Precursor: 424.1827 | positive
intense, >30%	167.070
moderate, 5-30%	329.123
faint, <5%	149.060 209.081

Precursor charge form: [M+NH4]+. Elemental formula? C17H26O11. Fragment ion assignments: 329.123 C15H21O8+, 167.070 C9H11O3+, 149.060 C9H9O2+. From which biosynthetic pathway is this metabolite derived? Terpenoids > Monoterpenoids > Iridoids monoterpenoids. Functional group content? ester, alcohol, glycoside. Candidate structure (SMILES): CC(=O)OC1(C)CC(O)C2(O)C=COC(OC3OC(CO)C(O)C(O)C3O)C12. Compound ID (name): 8-O-Acetylharpagide. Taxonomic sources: Ajuga decumbens, Ajuga reptans, Scrophularia scorodonia and others. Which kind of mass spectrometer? Orbitrap ID-X. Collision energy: 15% (normalized).
